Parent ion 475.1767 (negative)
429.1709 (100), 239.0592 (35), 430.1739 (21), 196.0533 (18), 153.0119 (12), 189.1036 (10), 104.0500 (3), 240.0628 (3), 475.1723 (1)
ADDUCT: [M+HCOO]-
CANDIDATE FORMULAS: C14H27N10O2PS (+1.9 ppm), C12H25ClF6N8 (-2.3 ppm), C22H27ClN4O3 (+3.1 ppm), C17H27ClF4N4O2 (+6.1 ppm); 170 CHNOPSFCl formulas within 10 ppm
FORMULA: C22H27ClN4O3
PRECURSOR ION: C23H28ClN4O5-
FRAGMENTS: 429.1709 C22H26ClN4O3-, 239.0592 C11H12ClN2O2-, 196.0533 C10H11ClNO-, 189.1036 C11H13N2O-, 153.0119 C8H6ClO-, 104.0500 C7H6N-
SMILES: C1CN(C(=O)NCc2ccc(NC(=O)NC(C)C)cc2)CC(c2ccccc2Cl)O1
INSTRUMENT: Bruker timsTOF Pro 2
COLLISION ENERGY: stepped 20/40/60 eV
CCS: 220.4
